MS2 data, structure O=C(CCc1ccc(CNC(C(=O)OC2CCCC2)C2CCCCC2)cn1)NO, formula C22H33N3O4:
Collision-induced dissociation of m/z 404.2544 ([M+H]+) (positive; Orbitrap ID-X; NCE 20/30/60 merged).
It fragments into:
[91.0540,2.5] C7H7+,[93.0697,2.5] C7H9+,[106.0650,13.6] C7H8N+,[118.0650,25.6] C8H8N+,[119.0602,2.1] C7H7N2+,
[120.0806,17.8] C8H10N+,[134.0601,2.2] C8H8NO+,[135.0917,4.8] C8H11N2+,[146.0602,6.9] C9H8NO+,[148.0757,100.0] C9H10NO+,
[156.1019,2.6] C8H14NO2+,[161.0711,9.6] C9H9N2O+,[163.0867,19.6] C9H11N2O+,[178.0977,4.2] C9H12N3O+,[303.1718,7.1] C17H23N2O3+,
[371.2344,9.0] C22H31N2O3+,[404.2558,7.7] C22H34N3O4+
